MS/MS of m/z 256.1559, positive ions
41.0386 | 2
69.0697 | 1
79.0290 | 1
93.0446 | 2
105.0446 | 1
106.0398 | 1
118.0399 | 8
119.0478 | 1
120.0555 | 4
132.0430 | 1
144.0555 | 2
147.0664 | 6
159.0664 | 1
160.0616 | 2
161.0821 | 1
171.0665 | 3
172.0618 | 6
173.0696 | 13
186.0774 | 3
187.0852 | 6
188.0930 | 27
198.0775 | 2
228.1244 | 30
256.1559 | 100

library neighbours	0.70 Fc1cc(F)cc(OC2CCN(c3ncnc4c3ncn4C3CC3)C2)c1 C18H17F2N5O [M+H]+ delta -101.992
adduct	[M+H]+
candidate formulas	C14H17N5 (+0.9 ppm), C10H22FNO5 (+1.7 ppm), C11H18FN5O (-3.6 ppm)
formula	C14H17N5
neutral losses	C2H4 (ethylene) to 228.1244
smiles	Cc1nn(C)c2nc(NCC3CCC3)c(C#N)cc12
instrument	Orbitrap ID-X
collision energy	stepped or merged NCE 20/45/60
